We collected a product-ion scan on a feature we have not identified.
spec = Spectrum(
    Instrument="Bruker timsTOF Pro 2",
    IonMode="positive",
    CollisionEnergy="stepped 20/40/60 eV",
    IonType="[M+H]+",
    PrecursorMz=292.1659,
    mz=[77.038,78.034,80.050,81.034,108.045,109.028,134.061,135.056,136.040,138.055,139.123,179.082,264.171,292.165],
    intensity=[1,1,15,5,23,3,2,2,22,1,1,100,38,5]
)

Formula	C15H21N3O3
Name	4-(4-cyclopropyl-1,3-oxazole-5-carbonyl)-3-(2-methylpropyl)piperazin-2-one
Smiles	C1CC1c1ncoc1C(=O)N1CCNC(=O)C1CC(C)C
